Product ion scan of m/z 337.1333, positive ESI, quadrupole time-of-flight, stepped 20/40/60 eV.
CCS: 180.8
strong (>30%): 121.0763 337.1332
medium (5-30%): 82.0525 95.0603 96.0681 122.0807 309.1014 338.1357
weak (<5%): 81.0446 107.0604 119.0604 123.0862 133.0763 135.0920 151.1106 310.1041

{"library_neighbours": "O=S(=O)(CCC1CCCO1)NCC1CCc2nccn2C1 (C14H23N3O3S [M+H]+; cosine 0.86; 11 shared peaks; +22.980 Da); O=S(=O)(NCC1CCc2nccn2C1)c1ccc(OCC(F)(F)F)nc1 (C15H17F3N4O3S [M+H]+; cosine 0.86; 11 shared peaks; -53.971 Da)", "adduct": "[M+H]+", "neutral_mass": "336.1256", "formula": "C15H20N4O3S", "smiles": "n1ccn2c1CCC(CNS(=O)(=O)c1ccc(OCC)nc1)C2"}
